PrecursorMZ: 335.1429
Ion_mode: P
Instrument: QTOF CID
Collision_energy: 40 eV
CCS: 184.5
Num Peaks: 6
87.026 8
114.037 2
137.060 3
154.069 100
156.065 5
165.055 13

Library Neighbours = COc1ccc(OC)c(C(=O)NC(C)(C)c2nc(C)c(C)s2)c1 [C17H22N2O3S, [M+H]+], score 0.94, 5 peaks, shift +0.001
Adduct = [M+H]+
Candidate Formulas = C17H22N2O3S (+1.5 ppm), C12H17F3N6O2 (-2.6 ppm), C22H19FO2 (-3.8 ppm), C17H25ClF2S (+6.8 ppm), C8H21F2N6O4P (+7.9 ppm); 61 CHNOPSFCl formulas within 10 ppm
Formula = C17H22N2O3S
Fragments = 165.055 C9H9O3+, 154.069 C8H12NS+
Smiles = COc1ccc(C(=O)NC(C)(C)c2nc(C)c(C)s2)cc1OC
